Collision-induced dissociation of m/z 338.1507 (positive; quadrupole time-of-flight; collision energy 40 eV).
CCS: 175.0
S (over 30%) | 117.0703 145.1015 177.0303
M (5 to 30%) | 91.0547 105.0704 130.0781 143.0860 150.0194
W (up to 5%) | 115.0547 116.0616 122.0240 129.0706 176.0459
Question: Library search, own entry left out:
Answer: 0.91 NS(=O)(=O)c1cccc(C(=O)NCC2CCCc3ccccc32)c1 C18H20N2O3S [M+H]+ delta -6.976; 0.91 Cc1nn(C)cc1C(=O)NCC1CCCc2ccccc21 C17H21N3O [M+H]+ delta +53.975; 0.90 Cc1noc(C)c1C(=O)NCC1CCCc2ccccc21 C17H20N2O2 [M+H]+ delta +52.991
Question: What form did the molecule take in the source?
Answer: [M+H]+
Question: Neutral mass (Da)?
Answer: 337.1426
Question: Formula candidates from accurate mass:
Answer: C19H19N3O3 (+2.3 ppm), C9H20FN9O2S (-3.1 ppm), C19H22ClF2N (+7.5 ppm), C9H20ClF4N7 (+8.7 ppm), C12H24N3O6P (+9.3 ppm); 49 CHNOPSFCl formulas within 10 ppm
Question: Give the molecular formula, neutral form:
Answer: C19H19N3O3
Question: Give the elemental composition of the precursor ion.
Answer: C19H20N3O3+
Question: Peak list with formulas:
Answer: 177.0303 C8H5N2O3+; 145.1015 C11H13+; 143.0860 C11H11+; 130.0781 C10H10+; 117.0703 C9H9+; 115.0547 C9H7+; 105.0704 C8H9+; 91.0547 C7H7+
Question: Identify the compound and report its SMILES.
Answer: c1cccc2c1C(CNC(=O)c1c(C)oc3nc[nH]c(=O)c13)CCC2
Question: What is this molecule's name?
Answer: 6-methyl-4-oxo-N-[(1,2,3,4-tetrahydronaphthalen-1-yl)methyl]-3H,4H-furo[2,3-d]pyrimidine-5-carboxamide
